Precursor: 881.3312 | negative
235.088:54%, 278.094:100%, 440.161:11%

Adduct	[2M-H]-
Neutral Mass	441.1689
Formula	C26H23N3O4
Fragments	440.161 C26H22N3O4-, 278.094 C16H12N3O2-, 235.088 C15H11N2O-
Groups	carboxylic acid; amide; benzene ring
Name	3-[(3-benzyl-4-oxo-3,4-dihydrophthalazin-1-yl)formamido]-2-(4-methylphenyl)propanoic acid
Smiles	Cc1ccc(C(CNC(=O)c2nn(Cc3ccccc3)c(=O)c3ccccc23)C(=O)O)cc1
Instrument	Bruker timsTOF Pro 2
Collision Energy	40 eV
Ccs	290.9
